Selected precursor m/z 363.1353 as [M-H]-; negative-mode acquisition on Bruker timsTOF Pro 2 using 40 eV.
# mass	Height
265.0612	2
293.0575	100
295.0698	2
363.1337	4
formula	C21H20N2O4
smiles	CN1C(=O)c2ccc(NC(=O)c3ccc(OC4CCCC4)cc3)cc2C1=O
